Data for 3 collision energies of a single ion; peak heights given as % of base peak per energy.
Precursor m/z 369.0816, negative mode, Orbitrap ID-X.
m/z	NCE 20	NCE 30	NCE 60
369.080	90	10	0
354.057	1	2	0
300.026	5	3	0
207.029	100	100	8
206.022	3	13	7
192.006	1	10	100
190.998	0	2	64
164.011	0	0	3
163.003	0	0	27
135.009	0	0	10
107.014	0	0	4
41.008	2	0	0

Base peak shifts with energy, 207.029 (C10H7O5-) first, then 192.006 (C9H4O5-) at the top of the ramp.
PRECURSOR_TYPE: [M-H]-
Proposed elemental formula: C16H18O10
Predicted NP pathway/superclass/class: Shikimates and Phenylpropanoids > Coumarins > Simple coumarins
Deduced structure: COc1cc2ccc(=O)oc2c(OC2OC(CO)C(O)C(O)C2O)c1O
So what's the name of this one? Fraxin
List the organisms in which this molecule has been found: Fraxinus ornus, Fraxinus longicuspis, Fraxinus excelsior and 9 more
